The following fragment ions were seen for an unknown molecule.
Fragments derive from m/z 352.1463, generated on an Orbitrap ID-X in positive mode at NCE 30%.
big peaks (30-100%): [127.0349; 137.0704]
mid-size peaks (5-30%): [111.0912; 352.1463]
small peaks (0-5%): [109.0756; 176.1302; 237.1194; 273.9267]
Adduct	[M+H]+
Formula	C17H19F2N3O3
Name	3-{N-[(3,4-difluorophenyl)methyl]-1-(1,3,5-trimethyl-1H-pyrazol-4-yl)formamido}propanoic acid
Smiles	c1(CN(CCC(=O)O)C(=O)c2c(C)nn(C)c2C)ccc(F)c(F)c1
